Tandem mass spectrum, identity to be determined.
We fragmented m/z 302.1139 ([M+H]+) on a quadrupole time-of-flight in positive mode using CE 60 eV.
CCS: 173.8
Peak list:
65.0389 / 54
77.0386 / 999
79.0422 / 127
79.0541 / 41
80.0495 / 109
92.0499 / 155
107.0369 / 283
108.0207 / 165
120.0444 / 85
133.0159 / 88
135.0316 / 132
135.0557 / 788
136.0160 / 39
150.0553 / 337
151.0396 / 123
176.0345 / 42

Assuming [M+H]+, what neutral mass results? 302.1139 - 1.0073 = 301.1066 Da.
Candidates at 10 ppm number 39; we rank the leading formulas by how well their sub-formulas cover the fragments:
C15H15N3O4 +1.2 ppm, 100%
C10H16ClN7O2 +4.1 ppm, 100%
C9H16N7O3P +4.6 ppm, 100%
C12H16FN3O5 -2.6 ppm, 99%
C12H19N3O4S -10.0 ppm, 99%
Coverage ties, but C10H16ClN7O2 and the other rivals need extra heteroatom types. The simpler C15H15N3O4 is right (+1.2 ppm; RDBE 10).
Fragment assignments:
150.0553 C8H8NO2+, loss of C7H8N2O2
135.0557 C7H7N2O+, loss of C8H9NO3
108.0207 C4H2N3O+, loss of C11H14O3
107.0369 C6H5NO+, loss of C9H11N2O3
77.0386 C6H5+, loss of C9H11N3O4; phenyl
Matched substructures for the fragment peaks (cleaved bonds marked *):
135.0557 *C(=O)c1cc(C2CC2)[nH]n1
108.0207 *NC(=O)c1cc(*)[nH]n1
Annotation: COc1cc(NC(=O)c2cc(C3CC3)[nH]n2)ccc1C(=O)O, C15H15N3O4
